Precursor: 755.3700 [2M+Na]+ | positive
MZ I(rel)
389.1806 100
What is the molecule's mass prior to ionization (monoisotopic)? 366.1903. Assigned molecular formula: C17H26N4O5. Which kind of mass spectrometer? Bruker timsTOF Pro 2. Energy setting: 40 eV. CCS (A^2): 266.6.
